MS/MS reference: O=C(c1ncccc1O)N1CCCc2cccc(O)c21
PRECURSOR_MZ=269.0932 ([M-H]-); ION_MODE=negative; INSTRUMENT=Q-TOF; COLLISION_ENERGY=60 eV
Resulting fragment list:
# Large (above 30% of base peak)
120.045
# Medium (5-30%)
146.062, 148.076
# Small (below 5%)
94.029, 118.030, 132.047, 144.045
